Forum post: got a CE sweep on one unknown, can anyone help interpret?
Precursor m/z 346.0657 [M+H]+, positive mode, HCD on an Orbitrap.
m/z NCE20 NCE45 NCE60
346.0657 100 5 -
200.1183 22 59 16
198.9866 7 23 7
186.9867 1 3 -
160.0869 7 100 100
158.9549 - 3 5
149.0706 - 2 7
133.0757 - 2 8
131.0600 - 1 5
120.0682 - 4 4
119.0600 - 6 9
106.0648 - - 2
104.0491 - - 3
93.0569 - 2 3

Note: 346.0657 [C15H17BrN5+] is the top peak at low CE, replaced by 160.0869 [C9H10N3+] once the energy is high.
{"fragments": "200.1183 C12H14N3+; 198.9866 C7H8BrN2+; 160.0869 C9H10N3+", "formula": "C15H16BrN5", "smiles": "Cc1cc(C)c(C#N)c(N2CC(Cn3cc(Br)cn3)C2)n1"}
